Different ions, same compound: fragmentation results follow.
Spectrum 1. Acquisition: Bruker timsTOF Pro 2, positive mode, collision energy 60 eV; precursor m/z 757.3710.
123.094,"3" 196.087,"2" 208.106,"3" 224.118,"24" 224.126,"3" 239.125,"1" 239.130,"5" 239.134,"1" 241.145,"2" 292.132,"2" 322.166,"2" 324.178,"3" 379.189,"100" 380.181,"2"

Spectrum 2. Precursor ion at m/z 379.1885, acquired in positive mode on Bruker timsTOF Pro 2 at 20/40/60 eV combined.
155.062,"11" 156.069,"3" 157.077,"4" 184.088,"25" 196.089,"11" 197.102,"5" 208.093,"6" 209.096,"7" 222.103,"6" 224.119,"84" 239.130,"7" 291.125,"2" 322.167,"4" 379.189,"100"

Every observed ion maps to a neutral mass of 378.1819 from 757.3710 as [2M+H]+, 378.1812 from 379.1885 as [M+H]+.
1. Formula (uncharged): C20H22N6O2
2. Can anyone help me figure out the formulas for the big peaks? from the [M+H]+ precursor, 239.130 C14H15N4+, 224.119 C14H14N3+, 196.089 C12H10N3+, 184.088 C11H10N3+, 155.062 C10H7N2+
3. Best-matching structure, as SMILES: Cn1c(N2CCC(Nc3ccc(-c4ccncc4)cn3)C2)cc(=O)n(C)c1=O
